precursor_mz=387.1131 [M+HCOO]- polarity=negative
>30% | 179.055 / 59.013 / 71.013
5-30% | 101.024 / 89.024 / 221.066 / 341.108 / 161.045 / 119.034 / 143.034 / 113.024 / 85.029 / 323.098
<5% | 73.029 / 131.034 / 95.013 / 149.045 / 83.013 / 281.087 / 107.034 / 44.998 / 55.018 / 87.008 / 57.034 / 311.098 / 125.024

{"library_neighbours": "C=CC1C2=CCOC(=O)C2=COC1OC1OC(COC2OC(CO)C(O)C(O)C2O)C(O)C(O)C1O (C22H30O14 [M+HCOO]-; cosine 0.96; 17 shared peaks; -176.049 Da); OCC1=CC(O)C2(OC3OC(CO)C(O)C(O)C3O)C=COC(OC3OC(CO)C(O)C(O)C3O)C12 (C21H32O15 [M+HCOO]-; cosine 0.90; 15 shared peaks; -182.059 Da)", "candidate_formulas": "C9H20ClFN8OS (-1.3 ppm), C16H22O6S (+3.5 ppm), C12H22O11 (-3.8 ppm), C11H20ClF5N2O2 (+4.5 ppm); 36 CHNOPSFCl formulas within 5 ppm", "formula": "C12H22O11", "precursor_ion": "C13H23O13-", "fragments": "341.108 C12H21O11-; 221.066 C8H13O7-; 179.055 C6H11O6-; 161.045 C6H9O5-; 101.024 C4H5O3-; 89.024 C3H5O3-; 71.013 C3H3O2-; 59.013 C2H3O2-", "diagnostic_ions": "113.024 = hexuronic-acid or hexose ring fragment, 59.013 = acetate or sugar cross-ring ion", "class": "Organic oxygen compounds > Organooxygen compounds", "smiles": "OCC1OC(OCC2OC(O)(CO)C(O)C2O)C(O)C(O)C1O", "instrument": "Orbitrap ID-X", "collision_energy": "stepped or merged NCE 15/20/60"}
